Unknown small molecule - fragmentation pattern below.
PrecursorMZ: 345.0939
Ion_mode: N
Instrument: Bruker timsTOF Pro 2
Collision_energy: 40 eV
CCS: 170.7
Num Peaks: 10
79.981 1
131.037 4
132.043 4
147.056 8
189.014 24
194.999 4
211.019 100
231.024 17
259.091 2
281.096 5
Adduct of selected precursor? [M-H]-. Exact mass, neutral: 346.0999. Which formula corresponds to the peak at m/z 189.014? C6H6FN2O2S-. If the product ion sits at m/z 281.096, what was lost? CHFO2. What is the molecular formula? C14H19FN2O5S. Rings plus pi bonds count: 6. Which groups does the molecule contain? carboxylic acid, amide, sulfonamide, benzene ring, aryl fluoride. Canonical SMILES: CC(=O)Nc1cc(S(=O)(=O)NC(C)(C)CCC(=O)O)ccc1F.
